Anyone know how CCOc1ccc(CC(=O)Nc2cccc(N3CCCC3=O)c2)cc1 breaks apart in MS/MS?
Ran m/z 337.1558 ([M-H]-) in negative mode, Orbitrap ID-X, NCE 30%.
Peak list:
n,Ion m/z,rel. int.,Ion
1,106.0418,999,C7H6O-
2,107.0497,135,C7H7O-
3,108.0211,50,
4,135.0810,52,C9H11O-
5,161.0603,38,C10H9O2-
6,175.0872,41,C10H11N2O-
7,201.0664,124,C11H9N2O2-
8,337.1557,322,C20H21N2O3-
